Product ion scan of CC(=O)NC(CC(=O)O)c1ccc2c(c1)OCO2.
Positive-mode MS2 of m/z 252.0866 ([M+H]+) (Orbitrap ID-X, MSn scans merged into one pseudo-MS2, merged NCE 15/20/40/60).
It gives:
  60.044  5 <C2H6NO+>
  65.039  46 <C5H5+>
  89.038  7 <C7H5+>
  91.054  11 <C7H7+>
  93.033  37 <C6H5O+>
  111.044  25
  123.044  21 <C7H7O2+>
  145.028  3 <C9H5O2+>
  147.044  4 <C9H7O2+>
  151.039  100 <C8H7O3+>
  175.039  4 <C10H7O3+>
  193.050  47 <C10H9O4+>
